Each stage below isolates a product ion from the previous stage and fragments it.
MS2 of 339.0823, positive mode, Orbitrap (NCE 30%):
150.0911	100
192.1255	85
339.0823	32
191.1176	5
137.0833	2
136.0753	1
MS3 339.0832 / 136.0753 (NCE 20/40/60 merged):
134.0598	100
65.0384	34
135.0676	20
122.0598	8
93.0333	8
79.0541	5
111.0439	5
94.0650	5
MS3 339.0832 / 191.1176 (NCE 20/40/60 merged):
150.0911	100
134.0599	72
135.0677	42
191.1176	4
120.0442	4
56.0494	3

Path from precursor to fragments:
C15H19N2O3S2+, minus C7H9NO2S2 gives C8H10NO+
C15H19N2O3S2+, minus C4H4O2S2 gives C11H15N2O+
Adduct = [M+H]+
Formula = C15H18N2O3S2
Smiles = COc1ccccc1N1CCN(S(=O)(=O)c2cccs2)CC1
